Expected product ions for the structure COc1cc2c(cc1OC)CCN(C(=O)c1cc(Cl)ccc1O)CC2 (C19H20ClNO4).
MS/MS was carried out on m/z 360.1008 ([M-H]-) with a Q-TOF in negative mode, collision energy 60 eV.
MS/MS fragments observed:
m/z (Th)	RA	Ion
126.996	100	C6H4ClO-
147.045	88	C9H7O2-
170.001	42	C7H5ClNO2-
151.990	31	C7H3ClNO-
146.037	27
116.013	11	C7H2NO-
125.987	11	C6H3ClO-
182.001	8	C8H5ClNO2-
119.049	5	C8H7O-
91.019	5	C6H3O-
176.070	5	C10H10NO2-
174.056	4	C10H8NO2-
145.029	4	C9H5O2-
158.059	3	C10H8NO-
159.046	3	C10H7O2-
175.064	3	C10H9NO2-
161.048	2	C9H7NO2-
